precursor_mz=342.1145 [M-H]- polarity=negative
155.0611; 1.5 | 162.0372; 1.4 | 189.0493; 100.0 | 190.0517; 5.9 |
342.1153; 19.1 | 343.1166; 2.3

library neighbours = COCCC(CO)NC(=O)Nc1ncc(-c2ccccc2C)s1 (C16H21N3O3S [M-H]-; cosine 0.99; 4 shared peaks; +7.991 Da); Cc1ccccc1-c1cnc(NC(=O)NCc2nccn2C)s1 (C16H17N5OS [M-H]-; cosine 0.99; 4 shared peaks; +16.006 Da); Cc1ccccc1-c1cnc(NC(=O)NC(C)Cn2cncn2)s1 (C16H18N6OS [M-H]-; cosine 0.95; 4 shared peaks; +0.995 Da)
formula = C15H17N7OS
fragments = 189.0493 C10H9N2S-
smiles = CC(NC(=O)Nc1ncc(-c2ccccc2C)s1)c1nnnn1C
instrument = Bruker timsTOF Pro 2
collision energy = 20/40/60 eV combined
ccs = 186.6
